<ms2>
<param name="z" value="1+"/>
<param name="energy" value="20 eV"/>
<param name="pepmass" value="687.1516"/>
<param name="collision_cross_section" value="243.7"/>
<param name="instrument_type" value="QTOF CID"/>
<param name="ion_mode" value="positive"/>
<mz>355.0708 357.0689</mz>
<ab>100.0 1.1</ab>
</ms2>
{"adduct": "[2M+Na]+", "neutral_mass": "332.0806", "formula": "C14H15F3N2O2S", "precursor_ion": "C28H30F6N4NaO4S2+"}
